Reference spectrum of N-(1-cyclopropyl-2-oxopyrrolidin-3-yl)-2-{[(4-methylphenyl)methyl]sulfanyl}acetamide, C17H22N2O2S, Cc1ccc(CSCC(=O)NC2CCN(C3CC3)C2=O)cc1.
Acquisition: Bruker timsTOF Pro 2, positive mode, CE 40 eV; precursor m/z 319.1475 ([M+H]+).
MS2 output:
70.066   3 [C4H8N+]
77.039   5 [C6H5+]
79.055   6 [C6H7+]
103.055   5 [C8H7+]
105.070   100 [C8H9+]
141.103   5 [C7H13N2O+]
CCS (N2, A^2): 167.5
